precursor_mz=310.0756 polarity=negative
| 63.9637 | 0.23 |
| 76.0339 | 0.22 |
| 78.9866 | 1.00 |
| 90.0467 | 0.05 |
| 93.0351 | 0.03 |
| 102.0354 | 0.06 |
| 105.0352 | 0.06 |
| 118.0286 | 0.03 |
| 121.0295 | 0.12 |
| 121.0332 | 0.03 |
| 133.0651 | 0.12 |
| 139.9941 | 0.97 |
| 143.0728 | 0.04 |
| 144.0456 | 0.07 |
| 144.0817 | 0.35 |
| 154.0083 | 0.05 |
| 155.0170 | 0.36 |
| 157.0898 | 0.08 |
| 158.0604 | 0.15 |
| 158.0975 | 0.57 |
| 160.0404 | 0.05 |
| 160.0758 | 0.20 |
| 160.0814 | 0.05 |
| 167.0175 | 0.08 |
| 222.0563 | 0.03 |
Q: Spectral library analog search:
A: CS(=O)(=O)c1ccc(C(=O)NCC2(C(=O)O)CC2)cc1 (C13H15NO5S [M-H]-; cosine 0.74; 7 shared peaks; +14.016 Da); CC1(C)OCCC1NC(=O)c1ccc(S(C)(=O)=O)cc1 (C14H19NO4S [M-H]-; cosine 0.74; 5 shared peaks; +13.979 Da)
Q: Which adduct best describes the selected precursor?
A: [M-H]-
Q: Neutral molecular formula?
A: C14H17NO5S
Q: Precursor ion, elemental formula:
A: C14H16NO5S-
Q: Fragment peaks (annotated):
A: 158.0975 C11H12N-, 139.9941 C6H4O2S-, 78.9866 CH3O2S-
Q: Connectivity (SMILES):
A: CC(C(=O)O)N(C(=O)c1ccc(S(C)(=O)=O)cc1)C1CC1
Q: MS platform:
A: Bruker timsTOF Pro 2
Q: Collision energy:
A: 60 eV
Q: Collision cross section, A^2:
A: 174.6
